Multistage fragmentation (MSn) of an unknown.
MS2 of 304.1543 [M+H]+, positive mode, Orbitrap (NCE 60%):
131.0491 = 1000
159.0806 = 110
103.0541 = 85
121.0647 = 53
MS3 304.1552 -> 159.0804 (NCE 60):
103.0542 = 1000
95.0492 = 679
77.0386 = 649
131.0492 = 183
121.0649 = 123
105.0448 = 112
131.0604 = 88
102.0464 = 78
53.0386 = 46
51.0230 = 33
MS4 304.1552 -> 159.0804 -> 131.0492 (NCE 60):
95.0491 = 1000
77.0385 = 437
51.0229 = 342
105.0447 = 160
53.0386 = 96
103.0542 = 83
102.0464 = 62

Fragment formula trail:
C17H22NO4+ -(C6H11NO3)-> C11H11O+ -(C2H4)-> C9H7O+
Question: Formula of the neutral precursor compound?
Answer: C17H21NO4
Question: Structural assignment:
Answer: O=C(NC1(C(=O)O)CCOCC1)c1ccc(C2CCC2)cc1
